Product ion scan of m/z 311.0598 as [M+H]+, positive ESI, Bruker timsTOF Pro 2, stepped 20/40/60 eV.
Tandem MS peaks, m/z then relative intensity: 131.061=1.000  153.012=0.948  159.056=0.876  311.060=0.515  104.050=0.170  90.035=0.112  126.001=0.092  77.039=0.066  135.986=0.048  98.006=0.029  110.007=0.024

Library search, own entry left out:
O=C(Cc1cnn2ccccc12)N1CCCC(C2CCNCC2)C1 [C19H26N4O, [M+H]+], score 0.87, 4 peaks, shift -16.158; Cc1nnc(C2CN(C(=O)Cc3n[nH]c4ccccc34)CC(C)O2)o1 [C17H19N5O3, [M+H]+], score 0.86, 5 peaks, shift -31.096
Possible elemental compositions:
C15H10N4O2S (+0.2 ppm), C13H4F2N8 (-0.6 ppm), C6H17Cl2FN6OS (-6.6 ppm); 82 CHNOPSFCl formulas within 10 ppm
Anyone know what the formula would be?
C15H10N4O2S
Fragmentation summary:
159.056 C9H7N2O+; 153.012 C6H5N2OS+; 135.986 C6H2NOS+; 131.061 C8H7N2+; 77.039 C6H5+
Annotated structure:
O=c1[nH]c2ccccc2nc1Cn1cnc2ccsc2c1=O
